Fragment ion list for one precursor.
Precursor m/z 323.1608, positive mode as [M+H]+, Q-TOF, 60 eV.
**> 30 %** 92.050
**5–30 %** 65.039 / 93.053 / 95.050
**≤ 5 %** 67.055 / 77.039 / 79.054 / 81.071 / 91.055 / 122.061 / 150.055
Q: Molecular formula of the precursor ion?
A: C16H23N2O5+
Q: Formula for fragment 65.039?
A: C5H5+
Q: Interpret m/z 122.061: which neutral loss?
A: C9H15NO4
Q: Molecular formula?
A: C16H22N2O5
Q: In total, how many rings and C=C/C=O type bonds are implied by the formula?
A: 7
Q: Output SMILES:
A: COc1cc(C)cnc1C(=O)NCC(C(=O)O)C1CCOCC1
